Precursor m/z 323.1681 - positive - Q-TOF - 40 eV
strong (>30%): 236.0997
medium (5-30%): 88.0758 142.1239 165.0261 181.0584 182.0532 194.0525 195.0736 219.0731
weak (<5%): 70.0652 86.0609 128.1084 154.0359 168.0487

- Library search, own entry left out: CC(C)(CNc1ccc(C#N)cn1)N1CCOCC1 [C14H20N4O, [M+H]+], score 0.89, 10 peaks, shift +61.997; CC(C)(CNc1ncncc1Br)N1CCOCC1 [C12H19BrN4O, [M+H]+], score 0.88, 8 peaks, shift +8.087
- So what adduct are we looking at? [M+H]+
- Suggest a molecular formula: C16H20F2N4O
- Which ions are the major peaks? 236.0997 C12H12F2N3+, 182.0532 C8H6F2N3+, 88.0758 C4H10NO+
- Losses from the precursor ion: C4H9NO (morpholine) to 236.0997
- Structure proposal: CC(C)(CNc1cnc2cc(F)c(F)cc2n1)N1CCOCC1
- Common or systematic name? 6,7-difluoro-N-[2-methyl-2-(morpholin-4-yl)propyl]quinoxalin-2-amine
